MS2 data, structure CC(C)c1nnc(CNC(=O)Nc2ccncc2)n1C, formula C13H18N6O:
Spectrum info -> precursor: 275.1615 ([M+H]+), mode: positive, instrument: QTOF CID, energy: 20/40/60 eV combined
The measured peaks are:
strong (>30%): 95.0606 121.0403 138.1031 155.1299 181.1090
medium (5-30%): 78.0340 84.0811 94.0654 110.0718 111.0796 126.1031 275.1618
